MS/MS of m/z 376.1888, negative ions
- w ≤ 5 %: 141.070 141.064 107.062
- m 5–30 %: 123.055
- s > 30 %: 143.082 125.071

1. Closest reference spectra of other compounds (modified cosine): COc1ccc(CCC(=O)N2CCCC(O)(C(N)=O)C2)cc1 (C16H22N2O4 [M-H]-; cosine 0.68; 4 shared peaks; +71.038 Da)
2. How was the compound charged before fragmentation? [M+HCOO]-
3. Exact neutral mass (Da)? 331.1896
4. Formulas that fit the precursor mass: C18H25N3O3 (+3.0 ppm), C13H25F4N3O2 (+7.0 ppm), C15H26F5NO (-8.6 ppm); 24 CHNOPSFCl formulas within 10 ppm
5. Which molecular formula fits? C18H25N3O3
6. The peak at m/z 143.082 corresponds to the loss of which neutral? C13H15NO3
7. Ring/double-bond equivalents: 8
8. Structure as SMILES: NC(=O)CC1CN(C(=O)NCCC2(c3ccccc3)CC2)CC1O
9. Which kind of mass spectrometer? Bruker timsTOF Pro 2
10. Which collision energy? 40 eV
11. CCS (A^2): 191.9
